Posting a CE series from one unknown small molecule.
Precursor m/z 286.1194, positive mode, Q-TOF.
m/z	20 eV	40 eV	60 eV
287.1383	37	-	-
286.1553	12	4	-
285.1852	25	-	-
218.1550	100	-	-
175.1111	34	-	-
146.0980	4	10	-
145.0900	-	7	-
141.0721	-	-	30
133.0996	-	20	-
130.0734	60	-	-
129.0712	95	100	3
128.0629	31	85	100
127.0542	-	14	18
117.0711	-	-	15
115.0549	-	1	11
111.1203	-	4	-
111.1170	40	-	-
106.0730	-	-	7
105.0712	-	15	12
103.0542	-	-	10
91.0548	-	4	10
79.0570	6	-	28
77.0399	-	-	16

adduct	[M+H-H2O]+
formula	C15H17N3O4
smiles	Cc1nn(CC(=O)N2CC(O)CC2c2ccccc2)c(=O)o1
